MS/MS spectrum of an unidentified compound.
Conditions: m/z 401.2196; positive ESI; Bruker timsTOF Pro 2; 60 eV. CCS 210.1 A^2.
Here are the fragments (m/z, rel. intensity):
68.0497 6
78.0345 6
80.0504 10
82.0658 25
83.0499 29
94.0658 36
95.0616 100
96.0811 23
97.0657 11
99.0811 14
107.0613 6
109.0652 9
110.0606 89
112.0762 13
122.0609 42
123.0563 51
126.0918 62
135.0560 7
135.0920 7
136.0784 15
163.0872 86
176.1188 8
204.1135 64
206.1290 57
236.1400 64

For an [M+H]+ ion, the uncharged species has mass 401.2196 - 1.0073 = 400.2123 Da.
Accurate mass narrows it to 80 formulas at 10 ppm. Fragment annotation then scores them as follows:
C18H29FN4O5 +0.3 ppm, 100%
C19H33N2O5P -1.0 ppm, 100%
C20H33ClN2O4 -1.4 ppm, 100%
C14H28N10O2S +1.5 ppm, 100%
C21H28N4O4 +3.2 ppm, 100%
Parsimony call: C21H28N4O4 (+3.2 ppm, RDBE 10) beats C18H29FN4O5, which covers the fragments equally but needs more heteroatom kinds.
Fragment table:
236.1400 C12H18N3O2+, loss of C9H11NO2
206.1290 C11H16N3O+, loss of C10H13NO3
204.1135 C11H14N3O+, loss of C10H15NO3
163.0872 C9H11N2O+, loss of C12H18N2O3
126.0918 C7H12NO+, loss of C14H17N3O3
123.0563 C6H7N2O+, loss of C15H22N2O3
122.0609 C7H8NO+, loss of C14H21N3O3
110.0606 C6H8NO+, loss of C15H21N3O3
95.0616 C5H7N2+, loss of C16H22N2O4
Identified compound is 3-[4-(3-cyclopropyl-1,2,4-oxadiazol-5-yl)-4-methoxypiperidin-1-yl]-N-(4-methoxyphenyl)propanamide; C21H28N4O4; COc1ccc(NC(=O)CCN2CCC(OC)(c3nc(C4CC4)no3)CC2)cc1
